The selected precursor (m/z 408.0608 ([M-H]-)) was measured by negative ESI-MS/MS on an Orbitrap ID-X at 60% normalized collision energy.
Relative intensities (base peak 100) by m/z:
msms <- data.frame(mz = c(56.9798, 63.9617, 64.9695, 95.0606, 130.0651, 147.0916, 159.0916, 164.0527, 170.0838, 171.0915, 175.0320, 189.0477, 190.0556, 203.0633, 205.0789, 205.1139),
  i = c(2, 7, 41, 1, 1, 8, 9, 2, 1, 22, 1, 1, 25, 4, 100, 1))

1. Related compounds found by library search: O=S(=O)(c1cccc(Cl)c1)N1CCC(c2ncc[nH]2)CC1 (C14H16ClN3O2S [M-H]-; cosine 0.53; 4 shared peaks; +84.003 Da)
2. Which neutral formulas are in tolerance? C18H20ClN3O2S2 (-1.1 ppm), C11H23Cl2FN5O2PS (+2.3 ppm), C10H19Cl2F2N7O2S (+3.6 ppm); 109 CHNOPSFCl formulas within 5 ppm
3. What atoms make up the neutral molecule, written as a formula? C18H20ClN3O2S2
4. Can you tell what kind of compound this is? Halobenzenes
5. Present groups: sulfonamide; benzene ring; thiophene; pyrazole; aryl chloride
6. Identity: N-[(4-CHLOROPHENYL)METHYL]-4-(3,4-DIMETHYL-1H-PYRAZOL-5-YL)-2,5-DIMETHYLTHIOPHENE-3-SULFONAMIDE
7. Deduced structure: Cc1[nH]nc(-c2c(C)sc(C)c2S(=O)(=O)NCc2ccc(Cl)cc2)c1C
